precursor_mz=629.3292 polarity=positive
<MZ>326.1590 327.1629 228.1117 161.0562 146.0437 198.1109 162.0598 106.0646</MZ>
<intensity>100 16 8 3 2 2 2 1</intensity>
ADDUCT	[2M+Na]+
FORMULA	C15H21N5O2
FRAGMENTS	326.1590 C15H21N5NaO2+, 228.1117 C11H15N3NaO+
GROUPS	amide; pyrazole
SMILES	Cc1cn(C)nc1C(=O)NC1CCCC1Oc1cnn(C)c1
INSTRUMENT	Bruker timsTOF Pro 2
COLLISION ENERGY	60 eV
CCS	251.0
